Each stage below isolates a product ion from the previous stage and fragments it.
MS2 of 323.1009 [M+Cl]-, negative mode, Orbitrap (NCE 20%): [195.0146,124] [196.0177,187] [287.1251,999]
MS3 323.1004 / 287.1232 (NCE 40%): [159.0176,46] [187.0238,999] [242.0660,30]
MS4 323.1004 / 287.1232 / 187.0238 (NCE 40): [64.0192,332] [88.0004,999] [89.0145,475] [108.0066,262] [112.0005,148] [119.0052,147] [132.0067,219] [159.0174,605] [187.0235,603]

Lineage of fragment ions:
C11H15ClF3N6-, minus ClH gives C11H14F3N6-, minus C5H12N2 gives C6H2F3N4-
{"formula": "C11H15F3N6", "smiles": "CCN(C)CCNc1ccc2nnc(C(F)(F)F)n2n1"}
